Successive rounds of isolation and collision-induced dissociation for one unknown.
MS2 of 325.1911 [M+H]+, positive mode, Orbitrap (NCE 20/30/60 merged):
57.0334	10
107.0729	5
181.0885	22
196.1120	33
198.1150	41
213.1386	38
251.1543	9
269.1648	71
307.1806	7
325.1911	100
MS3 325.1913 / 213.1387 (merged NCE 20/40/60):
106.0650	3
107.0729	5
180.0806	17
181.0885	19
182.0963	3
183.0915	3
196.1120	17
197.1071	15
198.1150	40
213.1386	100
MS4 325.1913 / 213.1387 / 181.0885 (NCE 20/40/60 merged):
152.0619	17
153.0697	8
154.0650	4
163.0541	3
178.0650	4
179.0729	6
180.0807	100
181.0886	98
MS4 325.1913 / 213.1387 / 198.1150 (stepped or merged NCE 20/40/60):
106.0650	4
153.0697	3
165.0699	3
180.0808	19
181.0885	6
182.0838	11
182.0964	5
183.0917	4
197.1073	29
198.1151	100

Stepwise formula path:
C20H25N2O2+, minus C6H8O2 gives C14H17N2+, minus CH6N gives C13H11N+
C20H25N2O2+, minus C6H8O2 gives C14H17N2+, minus CH3 gives C13H14N2+
Q: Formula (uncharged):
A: C20H24N2O2
Q: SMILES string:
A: O=C(CC)Nc1ccc(-c2ccc(NC(=O)CC)c(C)c2)cc1C
